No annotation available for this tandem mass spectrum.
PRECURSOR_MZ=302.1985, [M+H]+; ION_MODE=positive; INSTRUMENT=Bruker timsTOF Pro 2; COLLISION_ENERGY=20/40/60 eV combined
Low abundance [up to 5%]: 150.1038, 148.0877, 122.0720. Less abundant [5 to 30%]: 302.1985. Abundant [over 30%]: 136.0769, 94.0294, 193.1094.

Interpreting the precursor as [M+H]+ gives M = 302.1985 - 1.0073, i.e. 301.1912 Da.
10 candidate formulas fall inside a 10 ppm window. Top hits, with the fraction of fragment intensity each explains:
C13H24FN5O2 -0.6 ppm, 100%
C8H25ClFN9 +2.2 ppm, 98%
C14H28N3O2P -2.3 ppm, 99%
C16H23N5O +3.2 ppm, 100%
Coverage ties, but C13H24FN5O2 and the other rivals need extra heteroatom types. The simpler C16H23N5O is right (+3.2 ppm; RDBE 8).
Working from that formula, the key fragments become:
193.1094 C9H13N4O+, loss of C7H11N
150.1038 C8H12N3+, loss of C8H12N2O
136.0769 C8H10NO+, loss of C8H14N4
94.0294 C5H4NO+, loss of C11H20N4
Which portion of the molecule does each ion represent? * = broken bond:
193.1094 *C(=O)N1CCCCC1c1n[nH]c(C)n1
150.1038 *CCCCC(*)c1n[nH]c(C)n1
136.0769 *C(=O)c1cccn1C(C)C
94.0294 *C(=O)c1cccn1*
Confirmed: Cc1nc(C2CCCCN2C(=O)c2cccn2C(C)C)n[nH]1 (C16H23N5O).
